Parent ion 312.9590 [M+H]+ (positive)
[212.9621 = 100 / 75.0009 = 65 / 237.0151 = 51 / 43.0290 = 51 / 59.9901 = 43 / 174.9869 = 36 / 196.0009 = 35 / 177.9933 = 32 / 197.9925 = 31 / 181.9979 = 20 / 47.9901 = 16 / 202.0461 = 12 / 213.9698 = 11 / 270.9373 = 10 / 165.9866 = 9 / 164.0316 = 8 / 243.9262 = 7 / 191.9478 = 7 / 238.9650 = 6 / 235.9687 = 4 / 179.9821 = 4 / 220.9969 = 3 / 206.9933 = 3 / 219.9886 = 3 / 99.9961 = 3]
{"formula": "C8H4ClF3N4S2", "smiles": "Nc1nnc(Sc2ncc(C(F)(F)F)cc2Cl)s1", "instrument": "Orbitrap ID-X", "collision_energy": "NCE 60%"}
